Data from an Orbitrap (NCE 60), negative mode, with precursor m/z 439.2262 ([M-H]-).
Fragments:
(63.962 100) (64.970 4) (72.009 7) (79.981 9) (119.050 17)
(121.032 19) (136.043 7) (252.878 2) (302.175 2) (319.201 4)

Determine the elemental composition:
C22H36N2O5S
Functional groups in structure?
carboxylic acid; secondary amine; sulfonamide; benzene ring; piperidine
Name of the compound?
tirofiban
What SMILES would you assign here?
CCCCS(=O)(=O)NC(Cc1ccc(OCCCCC2CCNCC2)cc1)C(=O)O
